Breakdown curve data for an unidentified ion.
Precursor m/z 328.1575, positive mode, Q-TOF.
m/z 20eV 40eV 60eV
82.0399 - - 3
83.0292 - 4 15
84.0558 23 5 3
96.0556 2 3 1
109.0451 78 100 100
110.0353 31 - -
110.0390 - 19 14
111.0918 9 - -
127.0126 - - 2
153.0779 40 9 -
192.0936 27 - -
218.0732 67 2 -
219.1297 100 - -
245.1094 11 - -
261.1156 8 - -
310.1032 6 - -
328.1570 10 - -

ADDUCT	[M+H]+
FORMULA	C17H18FN5O
SMILES	c1cc(F)ccc1Cn1nccc1NC(=O)NCCn1cccc1
